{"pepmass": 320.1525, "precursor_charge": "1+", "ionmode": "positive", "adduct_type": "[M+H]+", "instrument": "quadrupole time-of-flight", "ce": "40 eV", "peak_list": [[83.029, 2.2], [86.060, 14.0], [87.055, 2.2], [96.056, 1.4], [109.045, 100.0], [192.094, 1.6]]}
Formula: C15H18FN5O2
Fragments: 109.045 C7H6F+; 86.060 C4H8NO+
Smiles: c1ccc(F)c(Cn2nccc2NC(=O)NCCNC(C)=O)c1
